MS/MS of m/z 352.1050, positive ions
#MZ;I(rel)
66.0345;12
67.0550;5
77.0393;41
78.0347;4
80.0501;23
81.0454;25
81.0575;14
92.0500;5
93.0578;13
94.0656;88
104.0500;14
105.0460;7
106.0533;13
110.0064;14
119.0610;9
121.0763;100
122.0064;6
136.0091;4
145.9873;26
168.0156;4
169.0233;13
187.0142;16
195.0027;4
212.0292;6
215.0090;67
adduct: [M+H]+
candidate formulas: C11H18ClF4N3O3 (+1.3 ppm), C15H15F2N5OS (+3.4 ppm), C8H23FN5O3PS2 (+3.8 ppm), C14H15ClFN7O (-9.5 ppm); 92 CHNOPSFCl formulas within 10 ppm
formula: C15H15F2N5OS
precursor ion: C15H16F2N5OS+
name: 3-(difluoromethyl)-1-methyl-N-(4,5,6,7-tetrahydro-1H-indazol-5-yl)-1H-thieno[2,3-c]pyrazole-5-carboxamide
smiles: Cn1nc(C(F)F)c2cc(C(=O)NC3CCc4[nH]ncc4C3)sc21
instrument: Bruker timsTOF Pro 2
collision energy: 60 eV
ccs: 191.5
